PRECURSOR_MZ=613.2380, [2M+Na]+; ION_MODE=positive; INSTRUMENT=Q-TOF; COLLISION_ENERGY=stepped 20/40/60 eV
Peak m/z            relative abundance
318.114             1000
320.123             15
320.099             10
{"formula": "C15H21NO3S", "fragments": "318.114 C15H21NNaO3S+"}
